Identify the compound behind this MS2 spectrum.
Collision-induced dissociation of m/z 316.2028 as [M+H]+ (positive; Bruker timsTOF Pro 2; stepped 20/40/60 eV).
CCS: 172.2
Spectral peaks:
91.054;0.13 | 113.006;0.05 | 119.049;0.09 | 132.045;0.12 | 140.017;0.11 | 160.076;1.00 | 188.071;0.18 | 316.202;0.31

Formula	C18H25N3O2
Name	2-[(2R)-1-{3-[(methylamino)methyl]piperidin-1-yl}-1-oxopropan-2-yl]-2,3-dihydro-1H-isoindol-1-one
Smiles	CNCC1CCCN(C(=O)C(C)N2Cc3ccccc3C2=O)C1
